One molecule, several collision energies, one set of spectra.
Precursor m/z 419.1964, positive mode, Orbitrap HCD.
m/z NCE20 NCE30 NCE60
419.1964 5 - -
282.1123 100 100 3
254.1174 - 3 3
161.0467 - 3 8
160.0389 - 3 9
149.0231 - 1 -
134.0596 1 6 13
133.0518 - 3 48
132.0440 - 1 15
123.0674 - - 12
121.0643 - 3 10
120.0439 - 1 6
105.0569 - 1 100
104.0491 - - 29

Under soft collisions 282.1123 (C17H16NO3+) leads; under hard collisions 105.0569 (C7H7N+) leads.
ADDUCT	[M+H]+
FRAGMENTS	282.1123 C17H16NO3+; 134.0596 C8H8NO+; 133.0518 C8H7NO+; 132.0440 C8H6NO+; 123.0674 C7H9NO+; 121.0643 C8H9O+; 105.0569 C7H7N+; 104.0491 C7H6N+
FORMULA	C25H26N2O4
SMILES	Cc1cccc(C)c1OCC(=O)Nc1cccc(C(=O)Nc2ccccc2OCC)c1
NAME	3-{[(2,6-dimethylphenoxy)acetyl]amino}-N-(2-ethoxyphenyl)benzamide
